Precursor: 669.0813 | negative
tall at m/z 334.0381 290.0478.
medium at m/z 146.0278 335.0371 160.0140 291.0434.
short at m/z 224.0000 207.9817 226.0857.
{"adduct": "[2M-H]-", "formula": "C13H12F3NO4S", "smiles": "O=C(O)c1cc(C(F)(F)F)cc(S(=O)(=O)NC2C=CCC2)c1", "name": "3-[(cyclopent-2-en-1-yl)sulfamoyl]-5-(trifluoromethyl)benzoic acid", "instrument": "Bruker timsTOF Pro 2", "collision_energy": "20/40/60 eV combined", "ccs": "233.9"}
